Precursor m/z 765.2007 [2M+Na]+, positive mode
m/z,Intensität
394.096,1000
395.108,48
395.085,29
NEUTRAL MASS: 371.1052
FORMULA: C17H17N5O3S
INSTRUMENT: Bruker timsTOF Pro 2
COLLISION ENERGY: 20 eV
CCS: 263.5
